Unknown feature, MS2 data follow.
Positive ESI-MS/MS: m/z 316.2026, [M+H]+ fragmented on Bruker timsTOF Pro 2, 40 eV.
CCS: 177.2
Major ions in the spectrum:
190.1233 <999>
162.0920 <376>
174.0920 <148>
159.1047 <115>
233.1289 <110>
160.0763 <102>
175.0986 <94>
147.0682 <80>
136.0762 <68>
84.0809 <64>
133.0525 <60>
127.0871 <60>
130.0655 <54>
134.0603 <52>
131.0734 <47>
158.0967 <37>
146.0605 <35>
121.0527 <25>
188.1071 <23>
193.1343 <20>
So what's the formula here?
C18H25N3O2
SMILES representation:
COc1ccccc1N1CCCC(NC(=O)NC2CC=CC2)C1
